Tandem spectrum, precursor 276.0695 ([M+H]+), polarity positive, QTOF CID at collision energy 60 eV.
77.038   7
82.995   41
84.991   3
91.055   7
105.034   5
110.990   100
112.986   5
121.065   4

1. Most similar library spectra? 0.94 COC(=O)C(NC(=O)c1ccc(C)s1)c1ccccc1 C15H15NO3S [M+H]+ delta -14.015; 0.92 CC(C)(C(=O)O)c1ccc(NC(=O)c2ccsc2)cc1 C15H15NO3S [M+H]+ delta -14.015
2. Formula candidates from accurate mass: C12H7F2N5O (+1.3 ppm), C14H13NO3S (+2.2 ppm), C10H12F2N3O2P (-4.7 ppm), C10H13NO8 (-6.9 ppm), C6H18ClN5OS2 (-6.9 ppm); 32 CHNOPSFCl formulas within 10 ppm
3. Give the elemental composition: C14H13NO3S
4. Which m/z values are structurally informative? 91.055 = benzyl/tropylium, 77.038 = phenyl
5. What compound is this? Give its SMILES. COC(=O)C(NC(=O)c1ccsc1)c1ccccc1
